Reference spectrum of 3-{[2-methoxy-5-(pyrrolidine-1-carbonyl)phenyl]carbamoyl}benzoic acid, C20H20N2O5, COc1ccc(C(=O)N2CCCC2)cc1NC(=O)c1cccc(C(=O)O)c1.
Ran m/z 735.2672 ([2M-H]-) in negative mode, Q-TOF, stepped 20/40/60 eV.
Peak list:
Abundant (> 30 %): m/z 367.129 [C20H19N2O5-]
Less abundant (5–30 %): m/z 291.114 [C18H15N2O2-] / 307.109 [C18H15N2O3-] / 323.139 [C19H19N2O3-]
Low abundance (≤ 5 %): m/z 321.124 [C19H17N2O3-]
CCS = 266.1
